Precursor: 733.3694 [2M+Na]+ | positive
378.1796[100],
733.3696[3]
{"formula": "C20H25N3O3", "fragments": "378.1796 C20H25N3NaO3+", "instrument": "Bruker timsTOF Pro 2", "collision_energy": "20 eV", "ccs": "271.0"}
